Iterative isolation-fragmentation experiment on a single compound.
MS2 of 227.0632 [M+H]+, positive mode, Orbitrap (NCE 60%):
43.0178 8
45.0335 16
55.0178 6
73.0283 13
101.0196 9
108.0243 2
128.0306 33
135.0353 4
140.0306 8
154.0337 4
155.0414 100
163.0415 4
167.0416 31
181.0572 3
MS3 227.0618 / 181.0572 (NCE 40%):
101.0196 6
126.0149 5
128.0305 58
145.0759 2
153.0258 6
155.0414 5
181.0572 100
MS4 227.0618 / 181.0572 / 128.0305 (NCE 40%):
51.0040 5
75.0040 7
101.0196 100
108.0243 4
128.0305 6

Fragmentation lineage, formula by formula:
C10H9F2N2O2+, minus CH2O2 gives C9H7F2N2+, minus C3H3N gives C6H4F2N+
Q: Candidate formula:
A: C10H8F2N2O2
Q: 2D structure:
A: O=C(O)CCn1cnc2cc(F)c(F)cc21
Q: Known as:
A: 3-(5,6-difluoro-1H-1,3-benzodiazol-1-yl)propanoic acid
